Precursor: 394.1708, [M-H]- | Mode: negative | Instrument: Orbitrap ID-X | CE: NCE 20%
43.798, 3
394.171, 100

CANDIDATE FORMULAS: C21H25N5OS (+0.2 ppm), C13H29N7O3S2 (+1.9 ppm), C16H20F3N9 (-3.3 ppm), C11H26N9O5P (-3.5 ppm); 46 CHNOPSFCl formulas within 5 ppm
FORMULA: C21H25N5OS
